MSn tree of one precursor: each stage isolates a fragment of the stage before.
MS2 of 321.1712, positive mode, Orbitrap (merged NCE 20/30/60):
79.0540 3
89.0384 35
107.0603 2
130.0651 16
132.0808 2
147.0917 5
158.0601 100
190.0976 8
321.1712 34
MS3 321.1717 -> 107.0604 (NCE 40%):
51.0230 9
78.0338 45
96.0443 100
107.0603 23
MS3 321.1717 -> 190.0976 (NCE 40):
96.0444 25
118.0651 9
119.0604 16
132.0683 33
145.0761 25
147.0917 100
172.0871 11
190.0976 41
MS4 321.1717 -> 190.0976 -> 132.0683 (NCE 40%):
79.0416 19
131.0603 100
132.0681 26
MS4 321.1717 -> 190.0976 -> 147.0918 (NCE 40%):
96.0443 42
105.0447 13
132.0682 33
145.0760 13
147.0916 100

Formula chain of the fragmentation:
C19H21N4O+ -(C13H14N2O)-> C6H7N2+
C19H21N4O+ -(C9H9N)-> C10H12N3O+ -(C2H4NO)-> C8H8N2+
C19H21N4O+ -(C9H9N)-> C10H12N3O+ -(CHNO)-> C9H11N2+
adduct	[M+H]+
formula	C19H20N4O
smiles	Cn1c(C(=O)NC2CCN(c3ccccn3)C2)cc2ccccc21
